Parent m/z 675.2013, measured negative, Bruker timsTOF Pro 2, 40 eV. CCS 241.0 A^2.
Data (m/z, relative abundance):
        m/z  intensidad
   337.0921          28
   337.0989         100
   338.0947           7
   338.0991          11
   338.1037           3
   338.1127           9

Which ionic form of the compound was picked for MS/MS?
[2M-H]-
Neutral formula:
C14H18N4O4S
Double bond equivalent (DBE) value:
8
